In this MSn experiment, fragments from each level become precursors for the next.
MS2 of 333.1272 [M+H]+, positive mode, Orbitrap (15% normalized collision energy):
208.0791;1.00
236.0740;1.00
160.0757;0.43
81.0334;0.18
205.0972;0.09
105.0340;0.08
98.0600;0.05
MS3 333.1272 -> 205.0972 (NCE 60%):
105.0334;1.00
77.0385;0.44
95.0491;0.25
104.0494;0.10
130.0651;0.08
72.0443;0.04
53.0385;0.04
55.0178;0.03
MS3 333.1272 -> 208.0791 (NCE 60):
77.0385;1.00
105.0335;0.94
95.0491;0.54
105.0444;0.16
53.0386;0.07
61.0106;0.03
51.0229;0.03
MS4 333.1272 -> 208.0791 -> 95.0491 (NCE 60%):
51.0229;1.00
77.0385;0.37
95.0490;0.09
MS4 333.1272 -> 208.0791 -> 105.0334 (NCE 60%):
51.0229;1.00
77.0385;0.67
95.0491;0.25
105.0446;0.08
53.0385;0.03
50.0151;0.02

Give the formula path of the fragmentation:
C17H21N2O3S+ -(C6H8OS)-> C11H13N2O2+
C17H21N2O3S+ -(C6H7NO2)-> C11H14NOS+ -(C4H9NS)-> C7H5O+
Q: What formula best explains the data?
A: C17H20N2O3S
Q: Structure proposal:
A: C(CSC)C(NC(=O)c1ccccc1)C(=O)NCc1ccco1
